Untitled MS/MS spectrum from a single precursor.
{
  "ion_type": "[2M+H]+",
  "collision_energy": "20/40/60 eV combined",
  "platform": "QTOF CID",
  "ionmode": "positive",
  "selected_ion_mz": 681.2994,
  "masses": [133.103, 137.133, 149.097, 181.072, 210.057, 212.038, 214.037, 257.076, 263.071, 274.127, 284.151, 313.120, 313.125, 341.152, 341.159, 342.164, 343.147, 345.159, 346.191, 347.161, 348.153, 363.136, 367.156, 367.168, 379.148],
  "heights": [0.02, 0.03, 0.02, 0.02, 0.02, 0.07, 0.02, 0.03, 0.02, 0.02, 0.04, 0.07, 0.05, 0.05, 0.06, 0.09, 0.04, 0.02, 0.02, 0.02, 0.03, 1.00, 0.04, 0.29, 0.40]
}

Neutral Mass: 340.1457
Precursor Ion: C32H49N4O8S2+
Fragments: 341.152 C16H25N2O4S+
Formula: C16H24N2O4S
Groups: amide; sulfone
Smiles: CC1(C)C2CCC1(C)C(NC(=O)c1coc(CS(C)(=O)=O)n1)C2
